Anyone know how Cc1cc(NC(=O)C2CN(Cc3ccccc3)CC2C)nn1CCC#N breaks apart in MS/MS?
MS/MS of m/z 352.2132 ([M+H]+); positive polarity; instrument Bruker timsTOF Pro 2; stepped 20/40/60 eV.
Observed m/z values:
| m/z | rel. int. | ion |
|---|---|---|
| 65.0387 | 23 | C5H5+ |
| 82.0654 | 32 | C5H8N+ |
| 83.0494 | 40 | C5H7O+ |
| 91.0545 | 999 | C7H7+ |
| 98.0713 | 41 | C4H8N3+ |
| 151.0982 | 59 | C7H11N4+ |
| 174.1279 | 22 | C12H16N+ |
| 202.1232 | 353 | C13H16NO+ |
| 241.1449 | 41 | C14H17N4+ |
| 352.2140 | 968 | C20H26N5O+ |
CCS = 184.8
